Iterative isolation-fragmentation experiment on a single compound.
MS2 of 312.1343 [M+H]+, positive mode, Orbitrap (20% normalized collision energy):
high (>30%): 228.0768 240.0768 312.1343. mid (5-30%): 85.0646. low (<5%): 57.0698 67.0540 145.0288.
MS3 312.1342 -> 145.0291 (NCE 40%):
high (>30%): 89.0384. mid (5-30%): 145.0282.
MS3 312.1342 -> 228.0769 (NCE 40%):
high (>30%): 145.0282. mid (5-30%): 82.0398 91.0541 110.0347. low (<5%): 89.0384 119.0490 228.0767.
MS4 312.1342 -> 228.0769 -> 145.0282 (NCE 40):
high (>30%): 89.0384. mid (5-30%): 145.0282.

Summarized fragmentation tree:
C17H18N3O3+ -(C8H13N3O)-> C9H5O2+
C17H18N3O3+ -(C5H8O)-> C12H10N3O2+ -(C3H5N3)-> C9H5O2+
1. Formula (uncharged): C17H17N3O3
2. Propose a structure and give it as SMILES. C(=O)(Nc1cnn(C2CCOCC2)c1)c1cc2ccccc2o1
